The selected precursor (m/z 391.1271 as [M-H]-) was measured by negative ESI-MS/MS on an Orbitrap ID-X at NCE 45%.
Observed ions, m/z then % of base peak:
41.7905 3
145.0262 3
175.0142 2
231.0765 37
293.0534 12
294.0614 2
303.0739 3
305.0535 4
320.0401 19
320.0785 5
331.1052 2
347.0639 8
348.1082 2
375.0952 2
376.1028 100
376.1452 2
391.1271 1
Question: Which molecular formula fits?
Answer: C20H19F3N2O3
Question: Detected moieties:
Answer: amide; lactam; methoxy; benzene ring; trifluoromethyl
Question: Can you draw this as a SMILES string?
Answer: COc1ccc(NC(=O)c2cccc(C(F)(F)F)c2)cc1N1CCCCC1=O
